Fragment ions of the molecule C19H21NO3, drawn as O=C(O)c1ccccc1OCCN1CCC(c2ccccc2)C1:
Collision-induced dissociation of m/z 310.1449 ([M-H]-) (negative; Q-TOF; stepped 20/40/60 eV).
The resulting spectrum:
[93.035 <100>[C6H5O-] 117.071 <23>[C9H9-] 146.096 <2>[C10H12N-] 310.145 <13>[C19H20NO3-]]
CCS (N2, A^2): 176.7
